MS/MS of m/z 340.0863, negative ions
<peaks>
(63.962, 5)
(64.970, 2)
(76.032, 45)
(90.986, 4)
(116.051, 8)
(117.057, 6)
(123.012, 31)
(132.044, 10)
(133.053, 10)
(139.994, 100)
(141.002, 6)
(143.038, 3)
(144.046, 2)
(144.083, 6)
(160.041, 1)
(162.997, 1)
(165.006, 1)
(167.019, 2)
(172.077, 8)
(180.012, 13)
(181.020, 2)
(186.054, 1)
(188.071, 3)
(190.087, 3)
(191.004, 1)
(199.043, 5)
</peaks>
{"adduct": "[M-H]-", "formula": "C15H19NO6S", "smiles": "COCCS(=O)(=O)c1ccc(C(=O)N2CCCC2C(=O)O)cc1", "instrument": "Bruker timsTOF Pro 2", "collision_energy": "60 eV", "ccs": "260.4"}
